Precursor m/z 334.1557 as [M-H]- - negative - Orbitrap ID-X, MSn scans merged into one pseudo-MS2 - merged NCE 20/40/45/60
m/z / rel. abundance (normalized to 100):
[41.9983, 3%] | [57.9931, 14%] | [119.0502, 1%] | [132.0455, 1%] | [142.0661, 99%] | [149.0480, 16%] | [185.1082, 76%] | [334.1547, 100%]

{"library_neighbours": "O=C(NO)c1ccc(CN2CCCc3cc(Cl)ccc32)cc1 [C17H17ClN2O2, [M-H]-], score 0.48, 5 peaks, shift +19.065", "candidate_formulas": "C10H19F2N9O2 (0.0 ppm), C20H21N3O2 (-1.2 ppm), C15H22ClN7 (+1.4 ppm), C12H23ClFN7O (-2.1 ppm), C15H24F3N3S (-4.0 ppm); 19 CHNOPSFCl formulas within 5 ppm", "formula": "C20H21N3O2", "fragments": "185.1082 C12H13N2-; 149.0480 C8H7NO2-; 142.0661 C10H8N-; 57.9931 CNO2-", "diagnostic_ions": "41.9983 = cyanate", "class": "Organoheterocyclic compounds > Indoles and derivatives > N-alkylindoles", "smiles": "CN1CCc2c(c3ccccc3n2Cc2ccc(C(=O)NO)cc2)C1", "name": "Tubastatin A"}
